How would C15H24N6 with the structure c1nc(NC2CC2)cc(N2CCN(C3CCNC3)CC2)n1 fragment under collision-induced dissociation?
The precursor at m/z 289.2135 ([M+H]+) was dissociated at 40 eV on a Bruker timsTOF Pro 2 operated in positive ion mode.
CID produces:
"mz","I(rel) %","annotation"
"68.050","4","C4H6N+"
"70.065","8","C4H8N+"
"85.076","3","C4H9N2+"
"107.061","4","C6H7N2+"
"122.072","2","C6H8N3+"
"133.076","7","C8H9N2+"
"136.088","4","C7H10N3+"
"149.083","2","C7H9N4+"
"150.103","13","C8H12N3+"
"161.084","2","C8H9N4+"
"163.098","5","C8H11N4+"
"175.099","3","C9H11N4+"
"176.119","5","C10H14N3+"
"177.114","100","C9H13N4+"
"203.130","31","C11H15N4+"
"205.145","4","C11H17N4+"
"218.140","2","C11H16N5+"
"220.156","11","C11H18N5+"
"261.182","3","C13H21N6+"
